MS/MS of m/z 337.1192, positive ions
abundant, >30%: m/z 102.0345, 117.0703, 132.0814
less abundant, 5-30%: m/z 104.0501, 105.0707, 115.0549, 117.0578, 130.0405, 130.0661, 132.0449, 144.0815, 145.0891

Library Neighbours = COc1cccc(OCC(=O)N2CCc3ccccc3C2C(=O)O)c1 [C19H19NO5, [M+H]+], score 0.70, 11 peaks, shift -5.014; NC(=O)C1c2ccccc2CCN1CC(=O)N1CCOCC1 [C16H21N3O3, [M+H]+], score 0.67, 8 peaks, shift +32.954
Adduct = [M+H]+
Formula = C19H16N2O4
Fragments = 132.0814 C9H10N+, 117.0703 C9H9+, 102.0345 C7H4N+
Smiles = N#Cc1ccc(OCC(=O)N2CCc3ccccc3C2C(=O)O)cc1
Instrument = Bruker timsTOF Pro 2
Collision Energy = 60 eV
Ccs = 185.2
